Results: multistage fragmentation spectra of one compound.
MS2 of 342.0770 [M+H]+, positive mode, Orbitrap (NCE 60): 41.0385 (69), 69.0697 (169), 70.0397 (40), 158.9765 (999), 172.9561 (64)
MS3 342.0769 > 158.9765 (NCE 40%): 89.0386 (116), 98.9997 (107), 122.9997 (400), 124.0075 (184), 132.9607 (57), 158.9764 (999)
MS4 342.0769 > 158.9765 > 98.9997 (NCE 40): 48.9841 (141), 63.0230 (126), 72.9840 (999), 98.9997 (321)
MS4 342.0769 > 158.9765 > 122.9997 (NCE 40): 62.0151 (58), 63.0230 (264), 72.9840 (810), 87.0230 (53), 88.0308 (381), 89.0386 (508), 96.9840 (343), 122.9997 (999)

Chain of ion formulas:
C15H18Cl2N3O2+ -(C8H13N3O2)-> C7H5Cl2+ -(C2HCl)-> C5H4Cl+
C15H18Cl2N3O2+ -(C8H13N3O2)-> C7H5Cl2+ -(ClH)-> C7H4Cl+
Formula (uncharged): C15H17Cl2N3O2. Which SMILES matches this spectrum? CCCC1COC(Cn2cncn2)(c2ccc(Cl)cc2Cl)O1. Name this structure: Propiconazole.
